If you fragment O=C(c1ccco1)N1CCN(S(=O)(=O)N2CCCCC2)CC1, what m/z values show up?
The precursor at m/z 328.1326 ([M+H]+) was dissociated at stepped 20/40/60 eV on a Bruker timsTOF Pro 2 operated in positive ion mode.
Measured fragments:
[68.050,0.05],[83.061,0.05],[84.068,0.05],[84.081,0.26],[95.013,1.00],[112.040,0.02],[112.076,0.10],[148.043,0.11],[179.082,0.18],[180.102,0.12],[243.044,0.03],[260.107,0.03],[328.133,0.99]
